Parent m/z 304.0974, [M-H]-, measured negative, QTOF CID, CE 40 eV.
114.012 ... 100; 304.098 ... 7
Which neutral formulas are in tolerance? C14H16ClN5O (+1.1 ppm), C17H14F3NO (+6.3 ppm), C10H22Cl2FN3O2 (-8.6 ppm); 50 CHNOPSFCl formulas within 10 ppm. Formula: C14H16ClN5O. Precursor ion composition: C14H15ClN5O-. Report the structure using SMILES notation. Cn1cc(Cl)cc1C(=O)Nc1cncnc1N1CCCC1.
